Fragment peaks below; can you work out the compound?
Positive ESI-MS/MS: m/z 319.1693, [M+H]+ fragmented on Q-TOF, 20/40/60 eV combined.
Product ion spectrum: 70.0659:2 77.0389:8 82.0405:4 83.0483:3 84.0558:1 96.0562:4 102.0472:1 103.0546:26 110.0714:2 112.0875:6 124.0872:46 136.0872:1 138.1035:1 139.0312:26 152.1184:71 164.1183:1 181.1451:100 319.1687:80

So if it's [M+H]+, the molecule itself is 319.1693 - 1.0073 = 318.1620 Da.
How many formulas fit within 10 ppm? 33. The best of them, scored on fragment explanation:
C13H24FN4O2P -0.2 ppm, 99%
C12H20F2N6O2 +1.4 ppm, 99%
C17H23ClN4 +2.8 ppm, 99%
C18H18N6 +8.6 ppm, 91%
Candidate C17H23ClN4 preferred (+2.8 ppm, RDBE 8); candidates such as C12H20F2N6O2 achieve the same coverage only with more heteroatom kinds.
Peak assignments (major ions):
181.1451 C9H17N4+, loss of C8H7Cl
152.1184 C8H14N3+, loss of C9H10ClN
139.0312 C8H8Cl+, loss of C9H16N4
124.0872 C6H10N3+, loss of C11H14ClN
103.0546 C8H7+, loss of C9H17ClN4
Everything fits CCn1cnnc1C1CCCN(C(C)c2cccc(Cl)c2)C1, a C17H23ClN4 molecule.
